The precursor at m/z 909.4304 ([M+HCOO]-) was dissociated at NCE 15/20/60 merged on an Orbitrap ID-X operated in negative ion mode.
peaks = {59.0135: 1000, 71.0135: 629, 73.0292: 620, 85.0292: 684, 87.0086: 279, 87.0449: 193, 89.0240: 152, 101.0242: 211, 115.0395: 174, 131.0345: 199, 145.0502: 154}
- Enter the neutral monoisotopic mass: 864.4355
- Formula: C41H68O19
- Precursor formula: C42H69O21-
- Assign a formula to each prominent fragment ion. 131.0345 C5H7O4-; 101.0242 C4H5O3-; 87.0449 C4H7O2-; 87.0086 C3H3O3-; 85.0292 C4H5O2-; 73.0292 C3H5O2-; 71.0135 C3H3O2-; 59.0135 C2H3O2-
- Substructure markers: 59.0135 = acetate or sugar cross-ring ion
- Ontology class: Terpene glycosides
- SMILES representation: C=CC(C)(O)CCC=C(C)CCC=C(C)COC1OC(C)C(OC2OC(C)C(OC3OC(C)C(OC4OC(C)C(OC(C)=O)C(O)C4O)C(O)C3O)C(O)C2O)C(O)C1O
